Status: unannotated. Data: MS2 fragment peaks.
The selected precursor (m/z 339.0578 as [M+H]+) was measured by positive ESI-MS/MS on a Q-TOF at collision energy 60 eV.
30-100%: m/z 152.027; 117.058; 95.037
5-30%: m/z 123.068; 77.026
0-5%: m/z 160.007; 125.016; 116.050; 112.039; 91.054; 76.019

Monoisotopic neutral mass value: 338.0492. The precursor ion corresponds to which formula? C15H16ClN2O3S+. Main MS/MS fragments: 160.007 C5H6NO3S+; 152.027 C8H7ClN+; 117.058 C8H7N+; 77.026 C5H3N+; 76.019 C5H2N+. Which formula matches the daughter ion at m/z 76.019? C5H2N+. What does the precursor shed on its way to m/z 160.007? C10H10ClN. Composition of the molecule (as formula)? C15H15ClN2O3S. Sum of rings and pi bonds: 9. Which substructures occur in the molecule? aniline nitrogen, sulfonamide, benzene ring, pyridine, aryl chloride. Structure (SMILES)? c1cc2c(cc1Cl)N(S(=O)(=O)c1ccc(OCC)nc1)CC2.
